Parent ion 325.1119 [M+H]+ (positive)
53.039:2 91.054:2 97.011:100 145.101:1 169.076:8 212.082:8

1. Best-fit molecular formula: C17H16N4OS
2. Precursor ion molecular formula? C17H17N4OS+
3. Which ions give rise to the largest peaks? 212.082 C12H10N3O+; 169.076 C11H9N2+; 97.011 C5H5S+
4. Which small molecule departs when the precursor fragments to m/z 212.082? C5H7NS
5. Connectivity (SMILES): O=C(NCc1cccs1)NCc1cccnc1-c1cccnc1
6. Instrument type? Orbitrap ID-X
7. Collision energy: 60% (normalized)
